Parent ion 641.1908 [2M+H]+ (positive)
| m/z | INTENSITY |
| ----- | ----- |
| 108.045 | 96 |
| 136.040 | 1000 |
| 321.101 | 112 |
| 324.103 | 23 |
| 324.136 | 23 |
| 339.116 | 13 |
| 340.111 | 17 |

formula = C16H17ClN2O3
fragments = 321.101 C16H18ClN2O3+, 136.040 C7H6NO2+, 108.045 C6H6NO+
smiles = CC(CNC(=O)Cn1ccccc1=O)Oc1ccc(Cl)cc1
instrument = Bruker timsTOF Pro 2
collision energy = 40 eV
ccs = 235.5
